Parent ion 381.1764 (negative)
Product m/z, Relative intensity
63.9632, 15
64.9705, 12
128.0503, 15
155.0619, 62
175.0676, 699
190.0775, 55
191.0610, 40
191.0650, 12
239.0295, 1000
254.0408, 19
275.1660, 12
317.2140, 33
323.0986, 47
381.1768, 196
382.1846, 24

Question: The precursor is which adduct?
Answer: [M-H]-
Question: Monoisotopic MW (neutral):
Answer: 382.1839
Question: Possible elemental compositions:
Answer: C18H27FN4O2S (-0.5 ppm), C16H30O10 (-0.6 ppm), C18H33ClFO3P (-0.8 ppm), C15H25F3N4O4 (+2.3 ppm); 73 CHNOPSFCl formulas within 10 ppm
Question: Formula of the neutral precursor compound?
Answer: C18H27FN4O2S
Question: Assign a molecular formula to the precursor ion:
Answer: C18H26FN4O2S-
Question: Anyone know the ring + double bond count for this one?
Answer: 7
Question: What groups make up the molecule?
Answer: tertiary amine; sulfonamide; benzene ring; pyrazole; aryl fluoride
Question: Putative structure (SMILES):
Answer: O=S(=O)(NCCN(C(C)C)C(C)C)c1ccc(-n2cc(C)cn2)c(F)c1
Question: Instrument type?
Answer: Bruker timsTOF Pro 2
Question: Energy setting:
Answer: 40 eV
Question: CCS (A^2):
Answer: 200.0
